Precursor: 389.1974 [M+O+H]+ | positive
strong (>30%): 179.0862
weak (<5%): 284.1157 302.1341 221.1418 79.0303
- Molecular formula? C23H24N4O
- Give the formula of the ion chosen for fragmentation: C23H25N4O2+
- Inferred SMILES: O=C(NCc1ccccc1-c1ccc(CN2CCCC2)cc1)c1cnccn1
- Which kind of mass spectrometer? Bruker timsTOF Pro 2
- Collision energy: 40 eV
- CCS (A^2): 190.0
